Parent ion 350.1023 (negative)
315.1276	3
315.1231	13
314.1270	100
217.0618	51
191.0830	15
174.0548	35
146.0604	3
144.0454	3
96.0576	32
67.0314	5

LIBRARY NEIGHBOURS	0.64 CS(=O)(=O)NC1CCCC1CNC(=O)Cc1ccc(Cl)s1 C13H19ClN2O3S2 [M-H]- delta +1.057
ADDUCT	[M+Cl]-
FORMULA	C15H17N5O3
NEUTRAL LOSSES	ClH (hydrogen chloride) to 314.1270
NAME	1-[1-(3-oxo-3,4-dihydro-2H-1,4-benzoxazin-6-yl)ethyl]-3-[(1H-pyrazol-3-yl)methyl]urea
SMILES	CC(NC(=O)NCc1cc[nH]n1)c1ccc2c(c1)NC(=O)CO2
INSTRUMENT	Bruker timsTOF Pro 2
COLLISION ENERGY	20/40/60 eV combined
CCS	176.2
